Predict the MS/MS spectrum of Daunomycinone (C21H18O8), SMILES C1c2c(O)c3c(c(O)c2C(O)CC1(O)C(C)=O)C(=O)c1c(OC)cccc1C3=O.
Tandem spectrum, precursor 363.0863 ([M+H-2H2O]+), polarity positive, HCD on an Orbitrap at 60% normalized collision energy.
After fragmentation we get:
dominant, 30-100%: 306.0522
intermediate, 5-30%: 43.0176	121.0645	135.0438	247.0763	305.0448	306.0912	321.0762
